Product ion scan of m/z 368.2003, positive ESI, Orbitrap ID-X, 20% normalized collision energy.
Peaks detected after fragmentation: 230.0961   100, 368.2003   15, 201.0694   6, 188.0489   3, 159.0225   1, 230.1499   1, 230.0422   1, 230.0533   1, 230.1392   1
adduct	[M+H]+
candidate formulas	C18H29N3O3S (+0.2 ppm), C18H26F5NO (-1.2 ppm), C17H31ClFNO4 (+1.3 ppm), C15H30FN3O4S (-2.9 ppm); 25 CHNOPSFCl formulas within 5 ppm
formula	C18H29N3O3S
groups	sulfonamide, pyrazole
smiles	C1CC2(CCO1)CN(S(=O)(=O)c1c(C)nn(C(C)C)c1C)C2C1CC1
